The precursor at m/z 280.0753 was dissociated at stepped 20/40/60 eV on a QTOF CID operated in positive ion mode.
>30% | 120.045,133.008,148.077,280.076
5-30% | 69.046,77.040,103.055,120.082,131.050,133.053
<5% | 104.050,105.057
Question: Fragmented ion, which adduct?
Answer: [M+H]+
Question: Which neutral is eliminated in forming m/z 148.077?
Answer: C3H4N2O2S
Question: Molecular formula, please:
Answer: C12H13N3O3S
Question: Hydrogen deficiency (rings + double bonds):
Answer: 8
Question: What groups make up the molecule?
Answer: aniline nitrogen; sulfonamide; benzene ring; pyrazole
Question: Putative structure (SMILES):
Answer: CC1CN(S(=O)(=O)c2cn[nH]c2)c2ccccc2O1
